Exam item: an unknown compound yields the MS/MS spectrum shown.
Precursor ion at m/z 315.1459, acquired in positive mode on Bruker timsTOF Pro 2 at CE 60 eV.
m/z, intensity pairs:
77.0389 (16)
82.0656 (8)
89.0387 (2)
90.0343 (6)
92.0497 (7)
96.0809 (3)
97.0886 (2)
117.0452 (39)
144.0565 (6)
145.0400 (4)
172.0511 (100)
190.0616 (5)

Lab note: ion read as [M+H]+, so M = 315.1459 - 1.0073 = 314.1386 Da.
Elemental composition C16H18N4O3 (+2.3 ppm, RDBE 10), picked from 41 formulas within 10 ppm.
The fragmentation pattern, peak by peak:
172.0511 C9H6N3O+, loss of C7H13NO2
144.0565 C8H6N3+, loss of C8H13NO3
92.0497 C6H6N+, loss of C10H13N3O3
90.0343 C6H4N+, loss of C10H15N3O3
82.0656 C5H8N+, loss of C11H11N3O3
77.0389 C6H5+, loss of C10H14N4O3; phenyl
Structure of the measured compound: 3-methyl-1-(1-phenyl-1H-1,2,4-triazole-3-carbonyl)piperidine-3-carboxylic acid, C16H18N4O3, CC1(C(=O)O)CCCN(C(=O)c2ncn(-c3ccccc3)n2)C1.
